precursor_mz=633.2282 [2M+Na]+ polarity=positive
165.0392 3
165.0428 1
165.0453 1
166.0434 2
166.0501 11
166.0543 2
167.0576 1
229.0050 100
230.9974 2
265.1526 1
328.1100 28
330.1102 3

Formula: C15H19N3O2S
Fragments: 229.0050 C9H6N2NaO2S+
Smiles: O=S(=O)(Nc1cccc2cccnc12)N1CCCCCC1
Instrument: Bruker timsTOF Pro 2
Collision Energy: 40 eV
Ccs: 247.7
